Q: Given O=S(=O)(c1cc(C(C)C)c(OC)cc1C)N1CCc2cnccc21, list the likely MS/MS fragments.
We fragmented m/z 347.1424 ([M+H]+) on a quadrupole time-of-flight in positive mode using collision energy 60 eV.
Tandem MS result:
mz 91.055 intensity 12 C7H7+
mz 92.051 intensity 11
mz 93.058 intensity 60 C6H7N+
mz 105.071 intensity 14 C8H9+
mz 115.055 intensity 7
mz 116.063 intensity 7
mz 117.070 intensity 5 C9H9+
mz 119.061 intensity 100 C7H7N2+
mz 131.086 intensity 5 C10H11+
mz 133.066 intensity 9
mz 147.081 intensity 3 C10H11O+
mz 148.089 intensity 7 C10H12O+
Collision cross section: 185.9
